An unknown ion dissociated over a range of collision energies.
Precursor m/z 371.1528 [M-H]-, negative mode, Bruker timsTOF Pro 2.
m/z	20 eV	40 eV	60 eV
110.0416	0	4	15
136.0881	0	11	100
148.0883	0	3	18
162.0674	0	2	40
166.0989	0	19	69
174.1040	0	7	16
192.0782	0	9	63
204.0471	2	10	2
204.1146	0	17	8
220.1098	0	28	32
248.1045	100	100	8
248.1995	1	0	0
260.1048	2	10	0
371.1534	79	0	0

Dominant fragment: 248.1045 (C12H14N3O3-) at low energy, 136.0881 (C7H10N3-) at high energy.
Question: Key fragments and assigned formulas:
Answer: 260.1048 C13H14N3O3-, 248.1045 C12H14N3O3-, 204.1146 C11H14N3O-, 192.0782 C9H10N3O2-, 174.1040 C10H12N3-, 166.0989 C8H12N3O-, 162.0674 C8H8N3O-, 148.0883 C8H10N3-
Question: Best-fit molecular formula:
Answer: C19H21FN4O3
Question: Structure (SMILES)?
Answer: O=C(Nc1cc(C2CCOCC2)[nH]n1)C1CC(=O)N(c2ccc(F)cc2)C1
Question: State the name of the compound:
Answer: 1-(4-fluorophenyl)-N-[5-(oxan-4-yl)-1H-pyrazol-3-yl]-5-oxopyrrolidine-3-carboxamide
